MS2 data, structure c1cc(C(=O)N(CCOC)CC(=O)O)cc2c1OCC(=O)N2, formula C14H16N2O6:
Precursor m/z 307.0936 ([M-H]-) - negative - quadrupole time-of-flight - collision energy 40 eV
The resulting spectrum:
106.030/19 (C6H4NO-),
119.037/16 (C7H5NO-),
147.032/17,
148.040/26 (C8H6NO2-),
188.059/17,
203.082/100 (C11H11N2O2-),
231.077/26 (C12H11N2O3-),
233.093/16 (C12H13N2O3-)
CCS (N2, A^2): 179.4
